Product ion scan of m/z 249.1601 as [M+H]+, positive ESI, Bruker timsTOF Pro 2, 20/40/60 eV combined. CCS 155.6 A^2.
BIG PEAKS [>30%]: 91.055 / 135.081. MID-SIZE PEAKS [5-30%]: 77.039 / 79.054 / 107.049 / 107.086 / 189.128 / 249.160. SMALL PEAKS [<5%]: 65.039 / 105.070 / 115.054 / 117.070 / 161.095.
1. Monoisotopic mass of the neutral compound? 248.1525
2. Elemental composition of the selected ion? C14H21N2O2+
3. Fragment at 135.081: C9H11O+
4. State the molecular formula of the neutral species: C14H20N2O2
5. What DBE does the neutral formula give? 6
6. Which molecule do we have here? 1-[(2-ethoxyphenyl)methyl]-3-(2-methylprop-2-en-1-yl)urea
7. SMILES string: C=C(C)CNC(=O)NCc1ccccc1OCC
